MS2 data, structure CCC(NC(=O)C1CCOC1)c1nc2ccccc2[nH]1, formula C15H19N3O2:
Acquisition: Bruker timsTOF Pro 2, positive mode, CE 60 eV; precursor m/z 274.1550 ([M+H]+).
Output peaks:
above 30% of base peak: 92.050 [C6H6N+] 119.061 [C7H7N2+] 131.061 [C8H7N2+] 132.069 [C8H8N2+] 159.092 [C10H11N2+] | 5-30%: 104.050 118.053 [C7H6N2+] 143.061 [C9H7N2+] 144.069 [C9H8N2+] 157.076 [C10H9N2+] 158.084 [C10H10N2+] | below 5%: 77.039 [C6H5+] 91.055 117.057
